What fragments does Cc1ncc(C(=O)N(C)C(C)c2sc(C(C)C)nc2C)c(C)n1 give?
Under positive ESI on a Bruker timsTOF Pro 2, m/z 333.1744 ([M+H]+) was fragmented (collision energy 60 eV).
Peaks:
Mass: 127.046,126.038,135.056,107.061,142.069,80.050,154.069,94.029,168.085,100.022,153.062,152.054,73.011,66.034,120.081,134.097,128.034,99.028,135.105
Height: 1.00,0.89,0.59,0.42,0.39,0.24,0.16,0.14,0.12,0.11,0.09,0.09,0.05,0.04,0.04,0.04,0.04,0.03,0.03
ann: C6H9NS+,C6H8NS+,C7H7N2O+,C6H7N2+,C7H12NS+,-,C8H12NS+,-,C9H14NS+,C4H6NS+,C8H11NS+,C8H10NS+,-,C4H4N+,-,-,-,-,-
Collision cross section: 186.3
